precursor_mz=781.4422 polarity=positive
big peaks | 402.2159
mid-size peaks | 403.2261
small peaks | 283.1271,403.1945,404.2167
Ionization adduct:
[2M+Na]+
Based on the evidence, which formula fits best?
C23H29N3O2
Ring/double-bond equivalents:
11
MS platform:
Bruker timsTOF Pro 2
CE:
60 eV
CCS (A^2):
277.5
